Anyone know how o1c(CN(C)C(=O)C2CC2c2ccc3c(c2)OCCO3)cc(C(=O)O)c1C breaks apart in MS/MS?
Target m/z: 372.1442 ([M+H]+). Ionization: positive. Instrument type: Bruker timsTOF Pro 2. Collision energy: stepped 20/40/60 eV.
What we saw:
121.0292 ... 0.26 <C7H5O2+>; 131.0498 ... 0.10 <C9H7O+>; 139.0400 ... 0.62 <C7H7O3+>; 175.0760 ... 0.22 <C11H11O2+>; 185.0604 ... 0.10 <C12H9O2+>; 192.0669 ... 0.21 <C10H10NO3+>; 203.0713 ... 1.00 <C12H11O3+>; 234.1127 ... 0.09 <C13H16NO3+>
Ion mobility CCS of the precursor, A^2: 187.6
